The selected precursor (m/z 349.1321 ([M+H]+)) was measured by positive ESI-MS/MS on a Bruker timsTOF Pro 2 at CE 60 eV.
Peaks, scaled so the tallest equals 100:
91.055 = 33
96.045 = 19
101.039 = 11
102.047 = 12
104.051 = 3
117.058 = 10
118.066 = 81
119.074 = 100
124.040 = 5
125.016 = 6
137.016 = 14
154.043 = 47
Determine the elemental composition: C18H21ClN2O3. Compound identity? 1-[2-(2-chlorophenyl)-5,5-dimethylmorpholin-4-yl]-2-(5-methyl-1,2-oxazol-3-yl)ethan-1-one. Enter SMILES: Cc1cc(CC(=O)N2CC(c3ccccc3Cl)OCC2(C)C)no1.
